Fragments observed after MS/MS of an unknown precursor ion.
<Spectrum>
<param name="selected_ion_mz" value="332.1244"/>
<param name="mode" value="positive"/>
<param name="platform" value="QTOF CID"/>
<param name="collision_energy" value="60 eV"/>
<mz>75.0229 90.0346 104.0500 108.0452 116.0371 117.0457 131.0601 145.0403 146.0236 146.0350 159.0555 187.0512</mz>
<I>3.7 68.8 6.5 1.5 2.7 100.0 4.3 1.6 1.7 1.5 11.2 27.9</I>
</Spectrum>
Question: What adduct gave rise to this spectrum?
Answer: [M+H]+
Question: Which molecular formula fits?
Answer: C16H17N3O5
Question: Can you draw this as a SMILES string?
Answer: N1(C(=O)c2cccc(-c3noc(C)n3)c2)CCOC(CC(=O)O)C1
